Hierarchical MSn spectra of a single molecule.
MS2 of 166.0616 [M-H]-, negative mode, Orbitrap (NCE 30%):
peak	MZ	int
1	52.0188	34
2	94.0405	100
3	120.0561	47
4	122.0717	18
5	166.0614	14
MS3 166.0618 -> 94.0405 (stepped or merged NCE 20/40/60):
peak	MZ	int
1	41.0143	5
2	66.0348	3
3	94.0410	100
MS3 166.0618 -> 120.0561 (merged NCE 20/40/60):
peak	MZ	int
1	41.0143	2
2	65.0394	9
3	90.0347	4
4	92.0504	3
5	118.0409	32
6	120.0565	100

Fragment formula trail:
C7H8N3O2- -(C3H4O2)-> C4H4N3-
C7H8N3O2- -(CH2O2)-> C6H6N3-
{"formula": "C7H9N3O2", "smiles": "C(=O)(O)C1CCCc2ncnn21"}
